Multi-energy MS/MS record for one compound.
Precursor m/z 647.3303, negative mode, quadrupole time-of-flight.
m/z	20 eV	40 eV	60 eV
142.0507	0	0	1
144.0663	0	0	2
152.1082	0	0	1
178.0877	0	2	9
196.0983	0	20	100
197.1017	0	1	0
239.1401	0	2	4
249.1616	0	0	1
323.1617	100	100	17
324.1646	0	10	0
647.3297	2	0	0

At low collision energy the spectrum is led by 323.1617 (C16H23N2O5-); at high energy, 196.0983 (C10H14NO3-) takes over.
Question: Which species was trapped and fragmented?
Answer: [2M-H]-
Question: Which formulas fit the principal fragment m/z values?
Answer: 323.1617 C16H23N2O5-; 196.0983 C10H14NO3-
Question: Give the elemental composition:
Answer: C16H24N2O5
Question: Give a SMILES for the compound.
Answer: O=C(O)CC1CN(C(=O)C2CC(=O)N(C3CCCC3)C2)CCO1
